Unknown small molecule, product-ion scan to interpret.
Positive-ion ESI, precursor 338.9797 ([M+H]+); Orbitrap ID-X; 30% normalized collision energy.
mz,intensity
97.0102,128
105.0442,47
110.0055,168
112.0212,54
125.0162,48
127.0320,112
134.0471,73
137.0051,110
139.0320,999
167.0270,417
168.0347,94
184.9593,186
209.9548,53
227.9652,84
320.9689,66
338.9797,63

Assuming [M+H]+, subtracting the adduct gives 338.9797 - 1.0073 = 337.9724 Da for the neutral.
Allowing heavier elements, C13H11BrN2O2S fits at -0.1 ppm (RDBE 9).
Sub-formulas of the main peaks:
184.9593 C7H6BrO+, loss of C6H6N2OS
167.0270 C7H7N2OS+, loss of C6H5BrO
139.0320 C6H7N2S+, loss of C7H5BrO2
127.0320 C5H7N2S+, loss of C8H5BrO2
110.0055 C5H4NS+, loss of C8H8BrNO2
So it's O=C(COc1cccc(Br)c1)NN=Cc1cccs1, which fits C13H11BrN2O2S.
